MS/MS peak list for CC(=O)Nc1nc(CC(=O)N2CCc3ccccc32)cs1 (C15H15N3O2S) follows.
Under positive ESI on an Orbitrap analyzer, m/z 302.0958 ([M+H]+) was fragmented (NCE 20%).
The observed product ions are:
	302.0958,100 <C15H16N3O2S+>
	146.0599,52 <C9H8NO+>
	120.0807,52 <C8H10N+>
	155.0272,43 <C6H7N2OS+>
	183.0224,31 <C7H7N2O2S+>
	260.0851,16 <C13H14N3OS+>
	62.0184,10
	161.0598,3
	141.0117,2 <C5H5N2OS+>
